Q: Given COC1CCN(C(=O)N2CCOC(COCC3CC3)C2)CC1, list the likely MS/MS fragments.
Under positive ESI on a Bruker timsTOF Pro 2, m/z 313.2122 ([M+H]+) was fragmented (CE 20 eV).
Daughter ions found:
strong (>30%): 142.087 [C7H12NO2+] 241.155 [C12H21N2O3+] 259.166 [C12H23N2O4+] 313.213 [C16H29N2O4+]
medium (5-30%): 144.066 [C6H10NO3+] 227.140 [C11H19N2O3+]
